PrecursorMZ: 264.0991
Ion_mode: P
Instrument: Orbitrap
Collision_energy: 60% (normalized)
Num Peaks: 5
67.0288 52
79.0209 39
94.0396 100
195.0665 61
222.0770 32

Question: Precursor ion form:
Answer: [M+H-H2O]+
Question: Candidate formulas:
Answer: C13H11N7O (-0.4 ppm), C10H20NO6P (-1.6 ppm), C11H21FNO2PS (+3.3 ppm), C8H11F4N7 (+4.2 ppm), C12H15N3O5 (+4.3 ppm); 14 CHNOPSFCl formulas within 5 ppm
Question: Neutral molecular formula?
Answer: C13H11N7O
Question: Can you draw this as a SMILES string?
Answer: Nc1nccnc1C(=O)Nc1ccccc1-c1ncn[nH]1
